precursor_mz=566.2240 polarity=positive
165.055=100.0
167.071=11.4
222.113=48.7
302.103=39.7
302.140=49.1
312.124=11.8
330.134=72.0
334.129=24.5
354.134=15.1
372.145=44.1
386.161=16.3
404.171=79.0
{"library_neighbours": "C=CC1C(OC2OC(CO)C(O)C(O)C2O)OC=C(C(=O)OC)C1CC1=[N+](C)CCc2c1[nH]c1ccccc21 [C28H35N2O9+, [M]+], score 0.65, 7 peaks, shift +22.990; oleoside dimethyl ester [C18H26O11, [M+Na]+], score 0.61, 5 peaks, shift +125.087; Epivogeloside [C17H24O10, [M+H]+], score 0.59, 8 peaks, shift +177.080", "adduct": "[M+H]+", "candidate_formulas": "C27H35NO12 (+1.4 ppm), C26H31ClF3N7O2 (-2.2 ppm), C21H37ClN7O7P (-2.4 ppm), C29H33ClFN7S (-4.2 ppm), C27H36ClN3O8 (-4.2 ppm); 235 CHNOPSFCl formulas within 5 ppm", "formula": "C27H35NO12", "fragments": "404.171 C21H26NO7+, 372.145 C20H22NO6+, 334.129 C17H20NO6+, 330.134 C18H20NO5+, 302.140 C17H20NO4+, 302.103 C16H16NO5+, 222.113 C12H16NO3+, 165.055 C9H9O3+", "class": "Terpene glycosides", "np_class": "Alkaloids; Tyrosine alkaloids; Terpenoid tetrahydroisoquinoline alkaloids", "smiles": "C=CC1C(OC2OC(CO)C(O)C(O)C2O)OC=C(C(=O)OC)C1CC1c2cc(O)c(O)cc2CCN1C(C)=O", "name": "Ipecoside", "main_family": "Rubiaceae", "instrument": "Orbitrap ID-X", "collision_energy": "NCE 20"}
